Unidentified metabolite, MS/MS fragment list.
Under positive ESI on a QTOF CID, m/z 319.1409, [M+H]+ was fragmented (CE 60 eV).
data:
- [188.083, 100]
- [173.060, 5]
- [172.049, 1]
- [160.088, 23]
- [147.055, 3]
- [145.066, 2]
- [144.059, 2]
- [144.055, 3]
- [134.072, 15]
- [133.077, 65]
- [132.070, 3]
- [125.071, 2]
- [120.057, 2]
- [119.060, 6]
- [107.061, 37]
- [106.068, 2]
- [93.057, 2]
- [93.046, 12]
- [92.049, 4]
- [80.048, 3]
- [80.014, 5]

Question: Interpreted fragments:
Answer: 188.083 C10H10N3O+; 160.088 C9H10N3+; 80.014 C4H2NO+
Question: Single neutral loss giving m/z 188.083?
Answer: C5H9NO3
Question: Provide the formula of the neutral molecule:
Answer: C15H18N4O4
Question: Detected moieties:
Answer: carboxylic acid; amide; morpholine; pyrazole; pyrimidine
Question: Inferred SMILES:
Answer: C(=O)(c1c(C)nn2c(C)cc(C)nc12)N1CCOC(C(=O)O)C1
